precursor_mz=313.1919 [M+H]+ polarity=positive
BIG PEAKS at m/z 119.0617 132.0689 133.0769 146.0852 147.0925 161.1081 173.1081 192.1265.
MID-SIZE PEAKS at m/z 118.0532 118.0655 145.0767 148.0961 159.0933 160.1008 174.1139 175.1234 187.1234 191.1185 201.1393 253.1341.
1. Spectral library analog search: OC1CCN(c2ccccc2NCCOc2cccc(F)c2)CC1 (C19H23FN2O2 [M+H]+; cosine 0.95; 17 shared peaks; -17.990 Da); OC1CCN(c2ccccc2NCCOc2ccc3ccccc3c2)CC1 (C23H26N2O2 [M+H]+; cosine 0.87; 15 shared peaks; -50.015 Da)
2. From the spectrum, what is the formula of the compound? C19H24N2O2
3. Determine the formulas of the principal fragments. 192.1265 C11H16N2O+, 173.1081 C11H13N2+, 147.0925 C9H11N2+, 133.0769 C8H9N2+, 119.0617 C7H7N2+
4. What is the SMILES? C1CN(c2ccccc2NCCOc2ccccc2)CCC1O
5. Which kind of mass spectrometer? Bruker timsTOF Pro 2
6. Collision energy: 40 eV
7. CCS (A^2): 170.6
